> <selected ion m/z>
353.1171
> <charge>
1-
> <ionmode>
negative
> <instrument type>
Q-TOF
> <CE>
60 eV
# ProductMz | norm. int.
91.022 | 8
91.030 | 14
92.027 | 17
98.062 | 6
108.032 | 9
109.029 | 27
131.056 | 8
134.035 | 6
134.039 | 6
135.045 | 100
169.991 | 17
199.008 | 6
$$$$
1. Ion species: [M-H]-
2. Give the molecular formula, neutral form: C16H22N2O5S
3. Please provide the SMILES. O=S(=O)(NCC1CN(C2CC2)CCO1)c1cccc2c1OCCO2
